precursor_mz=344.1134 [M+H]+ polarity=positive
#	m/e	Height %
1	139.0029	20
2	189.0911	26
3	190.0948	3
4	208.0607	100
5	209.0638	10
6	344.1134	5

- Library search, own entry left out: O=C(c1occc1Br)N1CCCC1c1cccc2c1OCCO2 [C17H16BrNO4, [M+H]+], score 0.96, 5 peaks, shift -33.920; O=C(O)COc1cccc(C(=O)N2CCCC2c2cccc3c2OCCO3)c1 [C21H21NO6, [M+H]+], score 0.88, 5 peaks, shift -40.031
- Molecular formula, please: C18H17NO6
- What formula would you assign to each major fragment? 208.0607 C10H10NO4+, 189.0911 C12H13O2+, 139.0029 C6H3O4+
- Proposed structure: O=C(O)c1coc(C(=O)N2CCCC2c2ccc3c(c2)OCCO3)c1
- Instrument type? Bruker timsTOF Pro 2
- Collision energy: 20 eV
- Collision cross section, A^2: 179.4
